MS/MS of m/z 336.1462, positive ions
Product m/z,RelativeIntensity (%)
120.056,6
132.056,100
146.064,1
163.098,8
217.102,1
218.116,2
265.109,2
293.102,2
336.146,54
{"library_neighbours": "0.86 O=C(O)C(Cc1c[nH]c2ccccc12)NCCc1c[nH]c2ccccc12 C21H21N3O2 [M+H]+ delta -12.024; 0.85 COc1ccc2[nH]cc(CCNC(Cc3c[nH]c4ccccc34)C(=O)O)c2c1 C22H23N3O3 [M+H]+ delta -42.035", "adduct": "[M+H]+", "formula": "C18H17N5O2", "fragments": "163.098 C8H11N4+; 132.056 C7H6N3+; 120.056 C6H6N3+", "groups": "amide; nitrile; benzene ring; pyridine", "smiles": "CC(Oc1ccccc1C#N)C(=O)N(C)Cc1nnc2ccccn12", "instrument": "Bruker timsTOF Pro 2", "collision_energy": "20 eV", "ccs": "171.5"}
